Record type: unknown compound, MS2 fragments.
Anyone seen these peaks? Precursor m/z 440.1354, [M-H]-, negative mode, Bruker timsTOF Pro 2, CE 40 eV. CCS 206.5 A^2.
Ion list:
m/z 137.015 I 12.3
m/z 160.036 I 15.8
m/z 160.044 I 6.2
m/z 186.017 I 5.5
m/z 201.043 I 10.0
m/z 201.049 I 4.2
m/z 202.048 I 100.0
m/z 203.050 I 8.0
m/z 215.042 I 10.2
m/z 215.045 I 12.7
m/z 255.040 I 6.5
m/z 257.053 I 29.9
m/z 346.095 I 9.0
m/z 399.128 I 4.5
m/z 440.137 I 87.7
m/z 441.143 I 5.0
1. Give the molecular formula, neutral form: C21H23ClF3N3O2
2. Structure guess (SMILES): CC(=O)Nc1cc(C(=O)NCC(CN(C)C)c2ccc(Cl)cc2)cc(C(F)(F)F)c1
3. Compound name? N-[2-(4-chlorophenyl)-3-(dimethylamino)propyl]-3-acetamido-5-(trifluoromethyl)benzamide
